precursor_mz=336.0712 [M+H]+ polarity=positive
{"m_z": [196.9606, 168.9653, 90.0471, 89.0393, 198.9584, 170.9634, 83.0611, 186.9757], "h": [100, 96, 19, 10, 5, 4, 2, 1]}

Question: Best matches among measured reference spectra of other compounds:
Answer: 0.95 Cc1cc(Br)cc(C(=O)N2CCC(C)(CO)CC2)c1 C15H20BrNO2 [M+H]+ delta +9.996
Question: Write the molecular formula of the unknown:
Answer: C15H18BrN3O
Question: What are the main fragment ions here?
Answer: 196.9606 C8H6BrO+; 168.9653 C7H6Br+; 90.0471 C7H6+
Question: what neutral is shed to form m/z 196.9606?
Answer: C7H13N3
Question: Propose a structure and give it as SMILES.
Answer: c1c(C(=O)NCCCn2ccnc2C)ccc(Br)c1C
Question: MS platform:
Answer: Bruker timsTOF Pro 2
Question: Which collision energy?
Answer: 60 eV
Question: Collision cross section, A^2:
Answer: 174.3
